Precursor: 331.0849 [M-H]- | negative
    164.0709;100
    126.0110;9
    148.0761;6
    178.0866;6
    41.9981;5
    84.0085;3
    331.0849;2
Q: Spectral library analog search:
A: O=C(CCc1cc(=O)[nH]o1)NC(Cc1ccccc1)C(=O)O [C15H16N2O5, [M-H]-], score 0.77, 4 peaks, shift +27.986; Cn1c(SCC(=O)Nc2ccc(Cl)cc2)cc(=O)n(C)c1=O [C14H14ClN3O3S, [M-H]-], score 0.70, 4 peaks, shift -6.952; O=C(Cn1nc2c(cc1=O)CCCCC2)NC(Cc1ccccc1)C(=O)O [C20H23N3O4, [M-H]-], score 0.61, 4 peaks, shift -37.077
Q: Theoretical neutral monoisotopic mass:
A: 332.0928
Q: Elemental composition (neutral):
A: C17H17ClN2O3
Q: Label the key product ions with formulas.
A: 178.0866 C10H12NO2-, 148.0761 C9H10NO-, 126.0110 C6H5ClN-
Q: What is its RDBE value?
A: 10
Q: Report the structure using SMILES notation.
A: O=C(CN1C(=O)C2C3CCC(C3)C2C1=O)Nc1cccc(Cl)c1
Q: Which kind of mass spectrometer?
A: Orbitrap ID-X
Q: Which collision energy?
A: 60% (normalized)
